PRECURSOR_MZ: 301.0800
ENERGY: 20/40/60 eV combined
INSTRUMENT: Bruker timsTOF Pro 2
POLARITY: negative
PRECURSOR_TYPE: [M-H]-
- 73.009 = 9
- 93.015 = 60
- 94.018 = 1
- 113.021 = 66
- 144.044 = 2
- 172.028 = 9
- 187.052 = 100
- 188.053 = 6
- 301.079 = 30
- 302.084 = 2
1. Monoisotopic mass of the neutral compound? 302.0867
2. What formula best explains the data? C16H12F2N2O2
3. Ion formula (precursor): C16H11F2N2O2-
4. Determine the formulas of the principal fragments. 187.052 C10H7N2O2-, 172.028 C9H4N2O2-, 113.021 C6H3F2-, 73.009 C6H-
5. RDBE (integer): 11
6. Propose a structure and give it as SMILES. CN1C(=O)Cc2cc(NC(=O)c3cc(F)ccc3F)ccc21
